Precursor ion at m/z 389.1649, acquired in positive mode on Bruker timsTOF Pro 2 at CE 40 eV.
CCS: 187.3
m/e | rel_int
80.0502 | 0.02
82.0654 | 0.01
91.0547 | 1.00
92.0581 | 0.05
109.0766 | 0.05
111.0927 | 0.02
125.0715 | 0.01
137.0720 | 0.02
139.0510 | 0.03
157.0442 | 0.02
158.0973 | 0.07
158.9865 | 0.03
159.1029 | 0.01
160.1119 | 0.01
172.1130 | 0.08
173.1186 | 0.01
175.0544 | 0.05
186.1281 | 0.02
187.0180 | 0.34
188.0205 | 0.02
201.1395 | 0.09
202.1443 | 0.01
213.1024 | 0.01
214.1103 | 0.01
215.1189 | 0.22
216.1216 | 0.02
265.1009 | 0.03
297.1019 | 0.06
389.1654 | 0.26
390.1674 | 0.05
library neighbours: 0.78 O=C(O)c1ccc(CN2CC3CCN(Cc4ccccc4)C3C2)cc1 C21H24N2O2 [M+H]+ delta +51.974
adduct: [M+H]+
neutral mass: 388.1569
formula: C19H24N4O3S
rdbe: 10
smiles: O=S(=O)(c1cnn2c1OCCC2)N1CC2CCN(Cc3ccccc3)C2C1
